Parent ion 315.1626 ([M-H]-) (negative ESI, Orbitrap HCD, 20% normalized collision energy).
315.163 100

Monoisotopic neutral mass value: 316.1699
Proposed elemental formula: C17H21FN4O
